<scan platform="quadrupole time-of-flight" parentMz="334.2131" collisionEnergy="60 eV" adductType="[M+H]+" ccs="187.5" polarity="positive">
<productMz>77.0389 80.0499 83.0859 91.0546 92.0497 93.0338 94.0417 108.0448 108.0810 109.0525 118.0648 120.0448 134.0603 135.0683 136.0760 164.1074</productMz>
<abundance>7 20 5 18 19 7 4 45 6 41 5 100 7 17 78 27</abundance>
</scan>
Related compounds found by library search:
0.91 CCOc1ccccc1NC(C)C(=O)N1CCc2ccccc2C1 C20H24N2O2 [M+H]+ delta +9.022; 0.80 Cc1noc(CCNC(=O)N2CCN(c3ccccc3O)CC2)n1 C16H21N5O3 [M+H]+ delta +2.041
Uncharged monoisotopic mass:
333.2052
Formula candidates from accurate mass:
C15H28FN3O4 (-1.7 ppm), C18H27N3O3 (+1.7 ppm), C11H24FN9O2 (+6.4 ppm), C18H30ClF2N (+7.0 ppm); 18 CHNOPSFCl formulas within 10 ppm
Formula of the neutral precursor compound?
C18H27N3O3
Which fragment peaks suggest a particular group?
77.0389 = phenyl
Which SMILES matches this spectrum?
C1CCC(NC(=O)NC(=O)C(C)Nc2ccccc2OCC)CC1
